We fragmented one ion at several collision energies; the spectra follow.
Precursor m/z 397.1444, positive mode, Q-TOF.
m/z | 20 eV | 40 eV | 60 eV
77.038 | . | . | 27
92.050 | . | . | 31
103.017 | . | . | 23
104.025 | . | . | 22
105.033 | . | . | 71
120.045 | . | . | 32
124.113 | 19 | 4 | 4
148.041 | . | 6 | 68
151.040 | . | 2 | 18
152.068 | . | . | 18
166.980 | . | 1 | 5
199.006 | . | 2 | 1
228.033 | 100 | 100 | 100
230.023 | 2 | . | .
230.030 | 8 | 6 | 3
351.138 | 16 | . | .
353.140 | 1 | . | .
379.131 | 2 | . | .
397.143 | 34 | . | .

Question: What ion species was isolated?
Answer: [M+H]+
Question: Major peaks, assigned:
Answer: 351.138 C17H23N2O4S+, 228.033 C9H10NO4S+, 151.040 C8H7O3+, 148.041 C8H6NO2+, 124.113 C8H14N+, 120.045 C7H6NO+, 105.033 C7H5O+, 104.025 C7H4O+
Question: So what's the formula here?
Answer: C18H24N2O6S
Question: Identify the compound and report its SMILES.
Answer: c1(S(=O)(=O)NC)cc(C(=O)N2C(C(=O)O)CC3CCCCC32)ccc1OC
Question: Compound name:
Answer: 1-[4-methoxy-3-(methylsulfamoyl)benzoyl]-octahydro-1H-indole-2-carboxylic acid
